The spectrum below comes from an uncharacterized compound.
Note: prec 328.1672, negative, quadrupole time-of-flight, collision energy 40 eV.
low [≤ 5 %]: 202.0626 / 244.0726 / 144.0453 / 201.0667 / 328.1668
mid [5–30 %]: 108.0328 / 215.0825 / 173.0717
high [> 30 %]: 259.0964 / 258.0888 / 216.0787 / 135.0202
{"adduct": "[M-H]-", "formula": "C18H23N3O3", "smiles": "CC(=O)N1CC2CC2(C(=O)Nc2ccc(OC3CCCC3)nc2)C1"}
